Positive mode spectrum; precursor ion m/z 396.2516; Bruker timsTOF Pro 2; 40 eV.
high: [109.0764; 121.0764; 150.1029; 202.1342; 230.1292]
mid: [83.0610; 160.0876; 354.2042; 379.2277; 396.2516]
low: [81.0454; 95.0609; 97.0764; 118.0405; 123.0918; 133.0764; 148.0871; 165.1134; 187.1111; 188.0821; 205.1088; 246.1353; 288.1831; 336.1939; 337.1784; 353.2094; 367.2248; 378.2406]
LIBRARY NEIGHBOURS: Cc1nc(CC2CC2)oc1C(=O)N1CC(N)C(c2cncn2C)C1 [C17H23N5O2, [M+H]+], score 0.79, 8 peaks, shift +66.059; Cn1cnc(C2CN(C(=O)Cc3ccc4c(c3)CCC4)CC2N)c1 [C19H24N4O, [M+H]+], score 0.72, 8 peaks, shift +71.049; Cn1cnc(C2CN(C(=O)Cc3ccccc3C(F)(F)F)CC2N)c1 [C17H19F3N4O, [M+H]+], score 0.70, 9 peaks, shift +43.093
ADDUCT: [M+H]+
NEUTRAL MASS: 395.2434
FORMULA: C21H29N7O
PRECURSOR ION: C21H30N7O+
SMILES: CC(C)c1cc(C(=O)N2CC(N)C(c3nccn3C)C2)c2cnn(C(C)C)c2n1
